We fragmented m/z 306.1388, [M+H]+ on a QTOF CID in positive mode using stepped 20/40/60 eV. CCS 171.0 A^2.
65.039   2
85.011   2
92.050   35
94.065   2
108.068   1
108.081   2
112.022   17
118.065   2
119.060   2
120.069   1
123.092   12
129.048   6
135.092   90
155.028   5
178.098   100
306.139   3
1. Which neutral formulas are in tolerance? C15H25Cl2NO (+0.7 ppm), C14H19N5OS (+1.6 ppm), C13H21ClFN3O2 (+2.9 ppm), C8H22Cl2FN7 (+5.7 ppm), C10H21F2NO7 (+9.6 ppm); 27 CHNOPSFCl formulas within 10 ppm
2. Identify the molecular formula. C14H19N5OS
3. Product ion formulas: 178.098 C9H12N3O+, 135.092 C8H11N2+, 92.050 C6H6N+
4. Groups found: urea, pyridine, thiazole
5. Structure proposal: n1cc(C)sc1CNC(=O)NCc1cccnc1N(C)C
